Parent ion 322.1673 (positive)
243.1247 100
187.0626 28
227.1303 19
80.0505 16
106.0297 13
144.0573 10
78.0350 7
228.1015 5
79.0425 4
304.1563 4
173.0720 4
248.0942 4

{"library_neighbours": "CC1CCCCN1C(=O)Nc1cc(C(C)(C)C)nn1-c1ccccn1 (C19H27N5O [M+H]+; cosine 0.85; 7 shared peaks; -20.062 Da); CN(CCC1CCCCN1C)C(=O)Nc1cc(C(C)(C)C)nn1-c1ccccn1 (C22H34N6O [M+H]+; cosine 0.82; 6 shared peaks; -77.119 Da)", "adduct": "[M+H]+", "formula": "C18H19N5O", "precursor_ion": "C18H20N5O+", "fragments": "243.1247 C13H15N4O+; 227.1303 C13H15N4+; 187.0626 C9H7N4O+; 106.0297 C6H4NO+; 80.0505 C5H6N+", "groups": "amide, pyridine, pyrazole", "smiles": "CC(C)(C)c1cc(NC(=O)c2ccncc2)n(-c2ccccn2)n1", "name": "N-[3-tert-butyl-1-(pyridin-2-yl)-1H-pyrazol-5-yl]pyridine-4-carboxamide", "instrument": "Bruker timsTOF Pro 2", "collision_energy": "40 eV", "ccs": "190.7"}
